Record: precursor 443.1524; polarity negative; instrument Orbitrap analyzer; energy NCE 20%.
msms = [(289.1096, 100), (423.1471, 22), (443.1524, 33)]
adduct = [M-H]-
neutral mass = 444.1598
candidate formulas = C25H21FN4O3 (-0.2 ppm), C19H35Cl2O5P (-0.5 ppm), C15H19F3N10O3 (+0.7 ppm), C26H25N2O3P (-1.4 ppm); 115 CHNOPSFCl formulas within 5 ppm
formula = C25H21FN4O3
smiles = COc1cccc(C(=O)NN=C(c2ccccc2F)c2c(C)[nH]n(-c3ccccc3)c2=O)c1
